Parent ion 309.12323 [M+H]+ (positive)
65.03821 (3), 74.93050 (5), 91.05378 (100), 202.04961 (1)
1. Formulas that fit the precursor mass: C18H16N2O3 (-0.5 ppm), C12H21ClF4O2 (-2.2 ppm), C13H25ClN2S2 (+3.8 ppm), C15H17FN2O4 (-4.2 ppm); 22 CHNOPSFCl formulas within 5 ppm
2. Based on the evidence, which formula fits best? C18H16N2O3
3. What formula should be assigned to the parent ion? C18H17N2O3+
4. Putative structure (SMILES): COc1ccc2oc(=NCc3ccccc3)c(C(N)=O)cc2c1
5. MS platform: Orbitrap ID-X
6. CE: NCE 60%
